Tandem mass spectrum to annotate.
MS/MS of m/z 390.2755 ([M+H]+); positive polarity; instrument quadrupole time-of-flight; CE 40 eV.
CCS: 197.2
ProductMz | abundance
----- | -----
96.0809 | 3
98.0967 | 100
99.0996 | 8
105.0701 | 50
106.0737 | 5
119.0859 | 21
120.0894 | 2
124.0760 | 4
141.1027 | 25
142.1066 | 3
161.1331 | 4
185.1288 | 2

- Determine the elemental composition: C22H35N3O3
- What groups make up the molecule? carboxylic acid, tertiary amine, urea, benzene ring
- Candidate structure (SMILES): Cc1ccccc1C(NC(=O)N1CCCC(N(C)CC(=O)O)CC1)C(C)(C)C
- Name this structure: 2-[(1-{[2,2-dimethyl-1-(2-methylphenyl)propyl]carbamoyl}azepan-4-yl)(methyl)amino]acetic acid
